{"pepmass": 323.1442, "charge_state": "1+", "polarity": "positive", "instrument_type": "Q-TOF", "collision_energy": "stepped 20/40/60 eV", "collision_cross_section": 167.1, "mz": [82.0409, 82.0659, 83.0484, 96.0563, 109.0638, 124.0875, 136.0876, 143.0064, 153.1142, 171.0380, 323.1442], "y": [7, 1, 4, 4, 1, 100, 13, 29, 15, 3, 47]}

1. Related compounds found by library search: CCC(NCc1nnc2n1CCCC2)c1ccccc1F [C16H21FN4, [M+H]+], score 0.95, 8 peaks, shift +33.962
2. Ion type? [M+H]+
3. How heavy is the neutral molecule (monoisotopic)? 322.1361
4. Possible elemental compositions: C15H27ClO3S (-0.1 ppm), C16H20ClFN4 (+2.7 ppm), C11H20F2N6OS (-5.6 ppm), C11H23ClN6OS (+8.3 ppm), C8H21F3N6O2S (-9.2 ppm); 42 CHNOPSFCl formulas within 10 ppm
5. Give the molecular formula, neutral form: C16H20ClFN4
6. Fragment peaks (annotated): 153.1142 C7H13N4+, 143.0064 C7H5ClF+, 136.0876 C7H10N3+, 124.0875 C6H10N3+, 82.0409 C3H4N3+
7. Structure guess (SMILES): CCC(NCc1nnc2n1CCCC2)c1cccc(Cl)c1F
